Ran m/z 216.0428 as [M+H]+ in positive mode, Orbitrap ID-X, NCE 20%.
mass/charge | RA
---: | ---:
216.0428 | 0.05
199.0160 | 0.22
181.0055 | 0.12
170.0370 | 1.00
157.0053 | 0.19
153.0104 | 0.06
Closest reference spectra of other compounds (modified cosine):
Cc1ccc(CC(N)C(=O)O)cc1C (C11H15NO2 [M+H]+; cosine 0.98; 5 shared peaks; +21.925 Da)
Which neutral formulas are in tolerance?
C8H2FN7 (-0.2 ppm), C6H11ClFNO4 (-2.5 ppm), C9H10ClNO3 (+2.8 ppm); 9 CHNOPSFCl formulas within 5 ppm
Molecular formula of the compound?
C9H10ClNO3
Determine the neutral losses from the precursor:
H3N (ammonia) to 199.0160; CH2O2 (formic acid (or H2O + CO)) to 170.0370
Which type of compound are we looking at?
Amino acids, peptides, and analogues
Assign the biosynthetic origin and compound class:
Amino acids and Peptides > Small peptides
Can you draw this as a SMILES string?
NC(Cc1ccc(O)c(Cl)c1)C(=O)O
What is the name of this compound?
3-Chloro-L-tyrosine
What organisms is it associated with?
Homo sapiens
